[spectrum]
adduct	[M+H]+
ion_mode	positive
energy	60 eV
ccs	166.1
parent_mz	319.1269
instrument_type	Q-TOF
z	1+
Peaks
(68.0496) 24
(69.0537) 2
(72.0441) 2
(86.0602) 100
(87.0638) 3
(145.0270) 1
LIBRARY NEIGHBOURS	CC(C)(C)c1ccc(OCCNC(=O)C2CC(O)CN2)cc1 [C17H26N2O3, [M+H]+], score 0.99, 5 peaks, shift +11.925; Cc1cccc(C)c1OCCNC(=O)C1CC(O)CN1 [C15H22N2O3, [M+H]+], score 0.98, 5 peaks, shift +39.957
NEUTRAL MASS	318.1191
FORMULA	C14H17F3N2O3
RDBE	6
GROUPS	amide, alcohol, secondary amine, benzene ring, pyrrolidine, trifluoromethyl
SMILES	O=C(NCCOc1ccc(C(F)(F)F)cc1)C1CC(O)CN1
